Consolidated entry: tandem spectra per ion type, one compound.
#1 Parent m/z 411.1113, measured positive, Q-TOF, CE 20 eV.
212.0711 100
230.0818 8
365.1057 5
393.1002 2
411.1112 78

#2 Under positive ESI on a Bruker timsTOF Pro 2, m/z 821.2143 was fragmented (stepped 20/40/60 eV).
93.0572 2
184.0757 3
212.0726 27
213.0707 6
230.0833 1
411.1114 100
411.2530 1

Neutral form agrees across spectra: 410.1040 from 411.1113 as [M+H]+; 410.1035 from 821.2143 as [2M+H]+.
formula	C22H19ClN2O4
fragments	from the [2M+H]+ precursor, 411.1114 C22H20ClN2O4+
smiles	O=C(NC(Cc1cccc(Cl)c1)C(=O)O)c1cccc(OCc2cccnc2)c1
name	3-(3-chlorophenyl)-2-({3-[(pyridin-3-yl)methoxy]phenyl}formamido)propanoic acid
